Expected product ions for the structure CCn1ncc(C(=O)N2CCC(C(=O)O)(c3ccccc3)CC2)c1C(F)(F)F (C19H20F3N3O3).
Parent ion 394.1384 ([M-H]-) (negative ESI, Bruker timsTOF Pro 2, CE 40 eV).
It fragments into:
120.0325 8
163.0486 57
210.0925 8
227.1183 19
235.0873 71
237.1032 43
255.1496 33
262.0991 2
262.1244 3
282.1045 2
290.1286 8
322.1177 100
Collision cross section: 210.9
